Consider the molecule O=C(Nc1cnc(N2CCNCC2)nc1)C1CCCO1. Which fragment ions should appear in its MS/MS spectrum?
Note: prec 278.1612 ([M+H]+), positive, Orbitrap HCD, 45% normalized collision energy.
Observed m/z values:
70.0650,0.08
71.0490,0.14
110.0712,0.03
137.0821,0.57
163.0613,0.74
163.0971,0.02
165.0771,0.03
189.0772,0.03
189.1132,0.02
205.1085,0.02
207.1239,1.00
209.1036,0.04
217.1086,0.02
233.1395,0.03
235.1190,0.93
278.1613,0.03
